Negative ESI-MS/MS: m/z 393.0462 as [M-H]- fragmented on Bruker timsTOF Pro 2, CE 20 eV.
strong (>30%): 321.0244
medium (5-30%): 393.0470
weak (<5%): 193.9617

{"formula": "C17H19BrN2O4", "smiles": "O=C(O)CCN(C(=O)c1[nH]c2ccccc2c1Br)C1CCOCC1"}
